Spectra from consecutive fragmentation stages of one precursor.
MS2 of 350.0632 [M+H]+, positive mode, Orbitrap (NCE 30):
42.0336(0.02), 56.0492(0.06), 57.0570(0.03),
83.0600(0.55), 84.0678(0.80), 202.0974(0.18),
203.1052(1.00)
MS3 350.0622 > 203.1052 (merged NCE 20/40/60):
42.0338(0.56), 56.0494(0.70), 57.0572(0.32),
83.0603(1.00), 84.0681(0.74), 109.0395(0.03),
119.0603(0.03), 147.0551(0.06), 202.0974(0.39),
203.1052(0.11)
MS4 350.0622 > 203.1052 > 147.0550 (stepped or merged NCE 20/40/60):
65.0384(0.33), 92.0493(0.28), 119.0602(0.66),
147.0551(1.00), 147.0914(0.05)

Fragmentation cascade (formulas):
C15H16N3O3S2+ -(C4H3O2S2)-> C11H13N3O+
What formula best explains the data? C15H15N3O3S2
What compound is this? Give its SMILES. Cc1c(NS(=O)(=O)c2cccs2)c(=O)n(-c2ccccc2)n1C
